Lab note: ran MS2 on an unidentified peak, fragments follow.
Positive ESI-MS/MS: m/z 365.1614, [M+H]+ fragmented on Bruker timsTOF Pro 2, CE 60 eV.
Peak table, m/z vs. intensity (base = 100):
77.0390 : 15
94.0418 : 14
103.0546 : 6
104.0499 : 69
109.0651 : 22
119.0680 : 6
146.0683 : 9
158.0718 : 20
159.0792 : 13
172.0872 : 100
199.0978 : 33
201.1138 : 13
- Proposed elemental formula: C20H20N4O3
- Structure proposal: COc1cccc(C(C(=O)O)N2CCn3c(nnc3-c3ccccc3)C2)c1
- What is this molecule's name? 2-(3-methoxyphenyl)-2-{3-phenyl-5H,6H,7H,8H-[1,2,4]triazolo[4,3-a]pyrazin-7-yl}acetic acid
